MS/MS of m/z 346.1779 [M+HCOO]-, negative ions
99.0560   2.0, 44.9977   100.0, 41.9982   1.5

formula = C17H23N3O2
rdbe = 8
groups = lactam, urea, benzene ring, piperazine
smiles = CC1(C)CCC(NC(=O)N2CCNC(=O)C2)c2ccccc21
instrument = Orbitrap ID-X
collision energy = NCE 60%
